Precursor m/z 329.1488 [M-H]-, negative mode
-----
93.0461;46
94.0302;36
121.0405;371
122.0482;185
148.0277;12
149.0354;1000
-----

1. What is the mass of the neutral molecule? 330.1555
2. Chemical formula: C16H21F3N2O2
3. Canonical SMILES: COc1ccc(NC(=O)CC2CCC(C(F)(F)F)CC2)c(C)n1
4. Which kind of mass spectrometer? Bruker timsTOF Pro 2
5. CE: 60 eV
6. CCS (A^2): 180.1
